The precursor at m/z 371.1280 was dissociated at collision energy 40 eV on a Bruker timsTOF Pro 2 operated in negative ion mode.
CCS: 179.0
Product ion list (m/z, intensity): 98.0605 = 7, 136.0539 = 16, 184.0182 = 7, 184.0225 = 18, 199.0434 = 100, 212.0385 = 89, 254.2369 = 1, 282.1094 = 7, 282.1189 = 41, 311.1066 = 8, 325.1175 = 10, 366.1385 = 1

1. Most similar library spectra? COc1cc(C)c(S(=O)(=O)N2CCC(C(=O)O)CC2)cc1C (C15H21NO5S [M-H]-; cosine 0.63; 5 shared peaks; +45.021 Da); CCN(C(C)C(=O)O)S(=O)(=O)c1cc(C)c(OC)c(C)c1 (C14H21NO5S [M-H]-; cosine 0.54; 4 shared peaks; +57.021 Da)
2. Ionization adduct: [M+HCOO]-
3. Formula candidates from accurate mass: C10H20ClF5N4 (+0.4 ppm), C15H22N2O4S (-0.7 ppm), C8H17ClF2N10 (+1.1 ppm), C12H20F6O3 (-5.7 ppm), C7H18F4N6O4 (-8.5 ppm); 54 CHNOPSFCl formulas within 10 ppm
4. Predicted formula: C15H22N2O4S
5. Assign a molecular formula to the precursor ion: C16H23N2O6S-
6. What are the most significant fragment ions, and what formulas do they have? 311.1066 C14H19N2O4S-, 282.1189 C14H20NO3S-, 212.0385 C9H10NO3S-, 199.0434 C9H11O3S-, 98.0605 C5H8NO-
7. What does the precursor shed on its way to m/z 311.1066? C2H4O2
8. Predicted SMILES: COc1c(C)cc(S(=O)(=O)N2CC(C)C(C(N)=O)C2)cc1C
